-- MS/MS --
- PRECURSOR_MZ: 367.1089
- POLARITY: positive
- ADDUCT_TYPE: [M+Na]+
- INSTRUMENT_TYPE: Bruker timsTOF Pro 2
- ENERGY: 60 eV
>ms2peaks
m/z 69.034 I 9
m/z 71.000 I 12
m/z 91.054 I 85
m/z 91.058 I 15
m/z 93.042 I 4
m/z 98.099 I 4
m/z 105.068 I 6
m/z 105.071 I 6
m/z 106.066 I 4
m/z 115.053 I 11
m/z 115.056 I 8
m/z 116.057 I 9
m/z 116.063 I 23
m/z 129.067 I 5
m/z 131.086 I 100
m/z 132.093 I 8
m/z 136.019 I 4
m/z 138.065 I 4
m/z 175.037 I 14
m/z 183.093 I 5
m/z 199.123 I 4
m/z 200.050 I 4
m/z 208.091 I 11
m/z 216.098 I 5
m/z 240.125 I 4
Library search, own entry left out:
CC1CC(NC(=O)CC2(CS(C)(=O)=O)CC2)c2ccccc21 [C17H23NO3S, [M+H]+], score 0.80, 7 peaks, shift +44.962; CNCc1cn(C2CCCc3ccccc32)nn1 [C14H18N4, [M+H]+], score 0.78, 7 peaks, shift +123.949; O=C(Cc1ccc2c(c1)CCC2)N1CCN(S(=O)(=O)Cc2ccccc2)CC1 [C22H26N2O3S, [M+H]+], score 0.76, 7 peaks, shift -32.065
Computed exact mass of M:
344.1195
Candidate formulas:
C18H20N2O3S (+0.6 ppm), C15H24ClF3OS (+2.4 ppm), C13H27Cl2N2O2P (+2.8 ppm); 79 CHNOPSFCl formulas within 10 ppm
State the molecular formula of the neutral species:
C18H20N2O3S
What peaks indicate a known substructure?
91.054 = benzyl/tropylium
Q: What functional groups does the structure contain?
amide, sulfonamide, benzene ring
Report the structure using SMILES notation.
CC(=O)Nc1ccc(S(=O)(=O)NC2CCc3cc(C)ccc32)cc1
